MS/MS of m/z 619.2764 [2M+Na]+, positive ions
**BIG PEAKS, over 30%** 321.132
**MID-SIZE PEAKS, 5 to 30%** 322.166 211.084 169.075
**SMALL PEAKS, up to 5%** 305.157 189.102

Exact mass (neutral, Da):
298.1430
What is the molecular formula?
C16H18N4O2
Annotated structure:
CC1CC(=O)Nc2ccccc2N1Cc1nc(C2CC2)no1
MS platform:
Bruker timsTOF Pro 2
CE:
stepped 20/40/60 eV
Collision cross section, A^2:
241.0
